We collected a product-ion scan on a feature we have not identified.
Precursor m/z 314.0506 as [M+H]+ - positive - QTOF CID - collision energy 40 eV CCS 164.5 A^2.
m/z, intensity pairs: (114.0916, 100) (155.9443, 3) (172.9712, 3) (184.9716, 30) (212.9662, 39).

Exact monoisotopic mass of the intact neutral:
313.0426
Formula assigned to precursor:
C12H17BrN3O2+
The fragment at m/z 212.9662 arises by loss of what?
C5H11NO
Elemental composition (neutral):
C12H16BrN3O2
What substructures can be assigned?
amide, tertiary amine, pyridine, morpholine, aryl bromide
Molecular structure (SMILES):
CC1COCCN1CC(=O)Nc1ccc(Br)cn1
What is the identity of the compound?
N-(5-bromopyridin-2-yl)-2-(3-methylmorpholin-4-yl)acetamide
